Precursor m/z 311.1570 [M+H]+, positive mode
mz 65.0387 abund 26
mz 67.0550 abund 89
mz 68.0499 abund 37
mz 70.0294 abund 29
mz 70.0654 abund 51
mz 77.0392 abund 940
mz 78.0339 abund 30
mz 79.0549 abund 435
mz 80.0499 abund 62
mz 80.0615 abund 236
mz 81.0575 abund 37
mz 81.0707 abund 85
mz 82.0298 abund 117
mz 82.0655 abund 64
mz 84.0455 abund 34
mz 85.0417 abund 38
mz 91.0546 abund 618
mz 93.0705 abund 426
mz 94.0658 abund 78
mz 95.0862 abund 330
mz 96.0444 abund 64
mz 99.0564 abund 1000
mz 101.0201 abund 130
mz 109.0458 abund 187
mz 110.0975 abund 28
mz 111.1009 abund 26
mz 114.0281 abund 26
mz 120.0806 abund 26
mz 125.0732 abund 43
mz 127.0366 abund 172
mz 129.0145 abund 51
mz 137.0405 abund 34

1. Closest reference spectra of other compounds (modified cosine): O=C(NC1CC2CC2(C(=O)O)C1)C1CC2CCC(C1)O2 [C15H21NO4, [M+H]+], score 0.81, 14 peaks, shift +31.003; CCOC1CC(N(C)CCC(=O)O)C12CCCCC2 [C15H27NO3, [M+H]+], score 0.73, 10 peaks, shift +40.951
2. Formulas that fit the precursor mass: C9H20F2N8S (-0.8 ppm), C16H20F2N2O2 (+1.4 ppm), C10H22N4O7 (+2.8 ppm), C12H27N2O3PS (+5.6 ppm), C9H17F3N8O (+6.4 ppm); 27 CHNOPSFCl formulas within 10 ppm
3. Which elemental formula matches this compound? C16H20F2N2O2
4. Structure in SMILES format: O=C(NCCOc1ccc(F)cc1F)N1CC(CC2CC2)C1
5. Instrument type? Bruker timsTOF Pro 2
6. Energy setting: 60 eV
7. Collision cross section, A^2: 175.8
